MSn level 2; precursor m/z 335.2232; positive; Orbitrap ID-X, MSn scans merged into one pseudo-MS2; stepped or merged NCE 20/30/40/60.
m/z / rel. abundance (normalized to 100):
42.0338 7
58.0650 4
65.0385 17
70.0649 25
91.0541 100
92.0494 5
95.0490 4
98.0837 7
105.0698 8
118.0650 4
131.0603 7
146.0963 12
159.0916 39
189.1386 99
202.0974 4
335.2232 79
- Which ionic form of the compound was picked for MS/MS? [M+H]+
- Formula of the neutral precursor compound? C21H26N4
- State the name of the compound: 2-[(4-benzylpiperazin-1-yl)methyl]-1-ethylbenzimidazole
- Predicted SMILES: CCn1c(CN2CCN(Cc3ccccc3)CC2)nc2ccccc21
